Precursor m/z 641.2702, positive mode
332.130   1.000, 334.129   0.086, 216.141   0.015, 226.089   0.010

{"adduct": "[2M+Na]+", "formula": "C16H23NO3S", "fragments": "332.130 C16H23NNaO3S+", "smiles": "Cc1ccc(N(C(=O)CC2CCS(=O)(=O)C2)C(C)C)cc1", "name": "2-(1,1-dioxo-1lambda6-thiolan-3-yl)-N-(4-methylphenyl)-N-(propan-2-yl)acetamide", "instrument": "Bruker timsTOF Pro 2", "collision_energy": "60 eV", "ccs": "258.0"}
